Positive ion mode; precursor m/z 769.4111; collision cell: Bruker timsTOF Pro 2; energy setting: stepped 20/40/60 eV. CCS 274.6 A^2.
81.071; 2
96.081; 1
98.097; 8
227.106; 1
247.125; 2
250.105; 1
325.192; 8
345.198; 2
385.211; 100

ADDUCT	[2M+H]+
FORMULA	C20H27F3N2O2
PRECURSOR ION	C40H55F6N4O4+
FRAGMENTS	98.097 C6H12N+
SMILES	O=C(NCC1(c2cccc(C(F)(F)F)c2)CCCC1)NC1CCC(O)CC1
NAME	1-(4-hydroxycyclohexyl)-3-({1-[3-(trifluoromethyl)phenyl]cyclopentyl}methyl)urea
